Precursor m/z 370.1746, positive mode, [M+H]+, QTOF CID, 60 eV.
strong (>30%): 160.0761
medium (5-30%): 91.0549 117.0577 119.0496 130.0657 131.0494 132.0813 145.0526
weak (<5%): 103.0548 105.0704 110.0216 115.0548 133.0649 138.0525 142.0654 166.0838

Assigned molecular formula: C18H22F3N3O2
Which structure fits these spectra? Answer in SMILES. O=C(CN1CCc2ccccc2C1=O)NC1CCCN(CC(F)(F)F)C1
